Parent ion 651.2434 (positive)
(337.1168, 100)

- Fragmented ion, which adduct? [2M+Na]+
- Suggest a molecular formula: C17H18N2O4
- Fragmentation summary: 337.1168 C17H18N2NaO4+
- Instrument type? Bruker timsTOF Pro 2
- Collision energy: 40 eV
- CCS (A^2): 263.7
